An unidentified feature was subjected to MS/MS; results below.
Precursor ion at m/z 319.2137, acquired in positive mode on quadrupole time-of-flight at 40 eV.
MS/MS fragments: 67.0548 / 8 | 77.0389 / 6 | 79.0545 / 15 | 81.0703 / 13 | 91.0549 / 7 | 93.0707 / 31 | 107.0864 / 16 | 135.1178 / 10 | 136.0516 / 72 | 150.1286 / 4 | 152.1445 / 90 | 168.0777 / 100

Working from [M+H]+: M = 319.2137 - 1.0073 = 318.2064 Da.
Neutral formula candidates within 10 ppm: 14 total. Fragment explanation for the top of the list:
C17H26N4O2 +2.7 ppm, 100%
C12H27ClN8 +5.4 ppm, 96%
C22H26N2 -10.0 ppm, 54%
Taking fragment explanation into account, C17H26N4O2 ranks highest (+2.7 ppm; RDBE 7).
Explained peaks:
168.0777 C7H10N3O2+, loss of C10H17N
152.1445 C10H18N+, loss of C7H9N3O2
136.0516 C6H6N3O+, loss of C11H21NO
107.0864 C8H11+, loss of C9H16N4O2
93.0707 C7H9+, loss of C10H18N4O2
Answer: C17H26N4O2, COCCn1ccc(NC(=O)N2CCCC3(CC=CCC3)C2)n1
